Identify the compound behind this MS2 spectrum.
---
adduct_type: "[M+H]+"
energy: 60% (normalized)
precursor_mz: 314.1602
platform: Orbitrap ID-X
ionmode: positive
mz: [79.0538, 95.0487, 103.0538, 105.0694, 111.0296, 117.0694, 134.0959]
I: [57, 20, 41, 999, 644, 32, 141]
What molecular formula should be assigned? C16H19N5O2. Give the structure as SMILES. CC(C)n1ncnc1N1C(=O)CN(CCc2ccccc2)C1=O.
